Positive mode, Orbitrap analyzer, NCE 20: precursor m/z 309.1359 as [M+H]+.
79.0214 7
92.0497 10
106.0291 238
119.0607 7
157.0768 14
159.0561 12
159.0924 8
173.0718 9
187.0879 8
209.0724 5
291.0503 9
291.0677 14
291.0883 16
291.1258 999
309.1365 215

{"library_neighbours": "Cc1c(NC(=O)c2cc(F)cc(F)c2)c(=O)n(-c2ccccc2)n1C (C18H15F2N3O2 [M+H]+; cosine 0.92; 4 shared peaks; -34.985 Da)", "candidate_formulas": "C11H22Cl2N6 (+1.0 ppm), C12H19F3N4S (+1.2 ppm), C11H18F2N4O4 (-3.2 ppm), C17H16N4O2 (+4.2 ppm), C13H21FO7 (+4.8 ppm); 19 CHNOPSFCl formulas within 5 ppm", "formula": "C17H16N4O2", "fragments": "291.1258 C17H15N4O+; 106.0291 C6H4NO+", "neutral_losses": "H2O (water) to 291.1258", "groups": "amide, benzene ring, pyridine, pyrazole", "name": "nifenazone", "smiles": "Cc1c(NC(=O)c2cccnc2)c(=O)n(-c2ccccc2)n1C"}
